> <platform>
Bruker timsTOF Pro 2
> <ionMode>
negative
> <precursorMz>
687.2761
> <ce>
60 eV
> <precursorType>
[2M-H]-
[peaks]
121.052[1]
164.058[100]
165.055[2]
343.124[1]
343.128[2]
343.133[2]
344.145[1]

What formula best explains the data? C16H20N6OS
Main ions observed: 164.058 C6H6N5O-
SMILES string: Cn1ncc2c(=O)[nH]c(NCC(c3cccs3)N3CCCC3)nc21
Compound: 1-methyl-6-{[2-(pyrrolidin-1-yl)-2-(thiophen-2-yl)ethyl]amino}-1H,4H,5H-pyrazolo[3,4-d]pyrimidin-4-one
